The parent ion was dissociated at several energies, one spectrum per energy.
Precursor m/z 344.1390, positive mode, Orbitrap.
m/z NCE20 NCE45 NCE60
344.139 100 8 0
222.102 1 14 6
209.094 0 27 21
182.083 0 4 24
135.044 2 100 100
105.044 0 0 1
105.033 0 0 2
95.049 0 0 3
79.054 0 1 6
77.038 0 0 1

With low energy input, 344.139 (C21H18N3O2+) is the prominent product ion; with high energy input, 135.044 (C8H7O2+) is.
{"adduct": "[M+H]+", "fragments": "222.102 C14H12N3+, 209.094 C13H11N3+, 135.044 C8H7O2+", "formula": "C21H17N3O2", "smiles": "c1cc(NCc2ccc3c(c2)OCO3)cc(-c2nc3ccccc3[nH]2)c1"}
